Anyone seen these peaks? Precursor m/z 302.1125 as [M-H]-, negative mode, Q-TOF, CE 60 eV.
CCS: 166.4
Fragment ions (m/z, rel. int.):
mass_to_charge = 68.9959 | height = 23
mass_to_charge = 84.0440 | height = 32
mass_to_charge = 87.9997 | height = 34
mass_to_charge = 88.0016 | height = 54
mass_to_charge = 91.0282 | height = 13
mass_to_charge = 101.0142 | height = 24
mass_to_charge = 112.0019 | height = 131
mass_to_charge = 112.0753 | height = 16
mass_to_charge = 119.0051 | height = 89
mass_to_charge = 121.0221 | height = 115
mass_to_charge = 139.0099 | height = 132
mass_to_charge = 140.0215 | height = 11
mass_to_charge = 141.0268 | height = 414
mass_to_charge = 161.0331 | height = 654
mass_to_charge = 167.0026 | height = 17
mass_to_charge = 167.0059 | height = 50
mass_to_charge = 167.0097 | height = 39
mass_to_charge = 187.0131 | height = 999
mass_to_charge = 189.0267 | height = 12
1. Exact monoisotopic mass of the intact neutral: 303.1195
2. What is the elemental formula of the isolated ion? C13H15F3N3O2-
3. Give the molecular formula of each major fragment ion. 187.0131 C7H2F3N2O-, 161.0331 C6H4F3N2-, 141.0268 C6H3F2N2-
4. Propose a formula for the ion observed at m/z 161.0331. C6H4F3N2-
5. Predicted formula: C13H16F3N3O2
6. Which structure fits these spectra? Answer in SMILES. O=C(Nc1ccc(C(F)(F)F)nc1)N1CCCC(O)CC1
7. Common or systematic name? 4-hydroxy-N-[6-(trifluoromethyl)pyridin-3-yl]azepane-1-carboxamide
